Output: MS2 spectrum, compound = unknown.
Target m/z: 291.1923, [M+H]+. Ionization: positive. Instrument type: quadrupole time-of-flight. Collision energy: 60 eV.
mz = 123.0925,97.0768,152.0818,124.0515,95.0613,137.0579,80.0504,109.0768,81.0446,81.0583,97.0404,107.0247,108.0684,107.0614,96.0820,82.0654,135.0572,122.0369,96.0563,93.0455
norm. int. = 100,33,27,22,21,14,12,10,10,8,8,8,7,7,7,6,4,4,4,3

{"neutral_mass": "290.1855", "fragments": "152.0818 C7H10N3O+; 124.0515 C5H6N3O+; 123.0925 C7H11N2+; 109.0768 C6H9N2+; 97.0768 C5H9N2+; 95.0613 C5H7N2+; 81.0446 C4H5N2+; 80.0504 C5H6N+", "formula": "C14H22N6O", "rdbe": "7", "groups": "urea; pyrazole", "smiles": "CCc1nn(C)cc1NC(=O)NC(C)c1cnn(C)c1C"}
